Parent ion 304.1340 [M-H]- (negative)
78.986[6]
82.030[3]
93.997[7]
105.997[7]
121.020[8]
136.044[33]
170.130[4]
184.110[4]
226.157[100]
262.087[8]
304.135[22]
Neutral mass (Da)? 305.1409
Formula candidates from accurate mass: C12H23N3O4S (+1.1 ppm), C12H21ClFN5O (-1.9 ppm), C14H24ClNO4 (+6.2 ppm), C8H16F5N7 (+8.3 ppm); 29 CHNOPSFCl formulas within 10 ppm
Deduce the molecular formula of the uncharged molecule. C12H23N3O4S
Formula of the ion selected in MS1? C12H22N3O4S-
Write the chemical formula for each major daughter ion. 226.157 C11H20N3O2-; 136.044 C4H10NO2S-; 121.020 C3H7NO2S-
Proposed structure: CC(C)N(CCCNC(=O)C1CCC(=O)N1)S(C)(=O)=O
Which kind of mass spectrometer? Bruker timsTOF Pro 2
Collision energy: 20/40/60 eV combined
Collision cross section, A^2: 170.9
